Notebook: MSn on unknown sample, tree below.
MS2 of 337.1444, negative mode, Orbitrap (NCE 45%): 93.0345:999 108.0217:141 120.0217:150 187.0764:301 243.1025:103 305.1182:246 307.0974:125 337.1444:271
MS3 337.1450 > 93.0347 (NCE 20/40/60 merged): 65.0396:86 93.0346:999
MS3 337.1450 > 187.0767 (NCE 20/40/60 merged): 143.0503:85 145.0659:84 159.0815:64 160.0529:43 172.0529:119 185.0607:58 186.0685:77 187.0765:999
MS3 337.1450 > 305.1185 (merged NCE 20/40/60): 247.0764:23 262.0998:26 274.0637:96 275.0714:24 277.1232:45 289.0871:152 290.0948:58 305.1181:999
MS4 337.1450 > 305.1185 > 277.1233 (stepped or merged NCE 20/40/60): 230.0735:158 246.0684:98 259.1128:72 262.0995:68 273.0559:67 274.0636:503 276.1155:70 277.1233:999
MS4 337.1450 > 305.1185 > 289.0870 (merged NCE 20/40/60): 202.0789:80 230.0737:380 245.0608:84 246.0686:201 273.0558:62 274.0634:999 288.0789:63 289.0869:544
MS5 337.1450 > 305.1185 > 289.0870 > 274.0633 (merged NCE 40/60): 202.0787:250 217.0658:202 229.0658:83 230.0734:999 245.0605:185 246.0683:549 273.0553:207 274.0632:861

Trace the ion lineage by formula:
C21H21O4- -(C15H16O3)-> C6H5O-
C21H21O4- -(C9H10O2)-> C12H11O2-
C21H21O4- -(CH4O)-> C20H17O3- -(CO)-> C19H17O2-
C21H21O4- -(CH4O)-> C20H17O3- -(CH4)-> C19H13O3- -(CH3)-> C18H10O3-
Ion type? [M-H]-
Formula: C21H22O4
Identity: Licochalcone E
What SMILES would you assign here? C=C(C)C(C)c1cc(C=CC(=O)c2ccc(O)cc2)c(OC)cc1O
